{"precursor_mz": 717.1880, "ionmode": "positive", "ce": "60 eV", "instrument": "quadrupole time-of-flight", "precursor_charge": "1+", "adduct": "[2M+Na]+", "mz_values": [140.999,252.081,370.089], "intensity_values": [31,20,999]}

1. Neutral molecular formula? C18H18FNO3S
2. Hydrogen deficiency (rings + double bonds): 10
